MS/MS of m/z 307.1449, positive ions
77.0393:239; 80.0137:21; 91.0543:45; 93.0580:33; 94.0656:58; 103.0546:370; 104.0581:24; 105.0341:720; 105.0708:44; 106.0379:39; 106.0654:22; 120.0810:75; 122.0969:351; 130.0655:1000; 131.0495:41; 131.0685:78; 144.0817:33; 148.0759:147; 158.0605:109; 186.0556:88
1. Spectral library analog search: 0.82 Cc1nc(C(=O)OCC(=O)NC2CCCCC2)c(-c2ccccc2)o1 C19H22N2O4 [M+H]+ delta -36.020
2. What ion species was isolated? [M+H]+
3. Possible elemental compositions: C19H18N2O2 (+2.6 ppm), C11H19F5N2O2 (+3.1 ppm), C11H22N4O4S (+4.7 ppm); 32 CHNOPSFCl formulas within 10 ppm
4. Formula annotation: C19H18N2O2
5. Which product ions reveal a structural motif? 91.0543 = benzyl/tropylium; 77.0393 = phenyl
6. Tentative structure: c1ccccc1-c1cc(CC(=O)Nc2ccccc2CC)no1
7. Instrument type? Bruker timsTOF Pro 2
8. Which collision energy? 40 eV
9. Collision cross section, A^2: 178.4
